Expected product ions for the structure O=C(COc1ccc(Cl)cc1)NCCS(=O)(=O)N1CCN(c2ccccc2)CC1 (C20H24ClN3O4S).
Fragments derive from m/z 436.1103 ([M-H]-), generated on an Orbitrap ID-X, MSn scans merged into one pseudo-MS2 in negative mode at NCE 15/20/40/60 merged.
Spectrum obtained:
strong (>30%): 126.0116 184.0166 [C8H7ClNO2-]
medium (5-30%): 64.9699 [HO2S-]
weak (<5%): 63.9622 [O2S-] 126.9955 [C6H4ClO-] 225.0697 [C10H13N2O2S-]
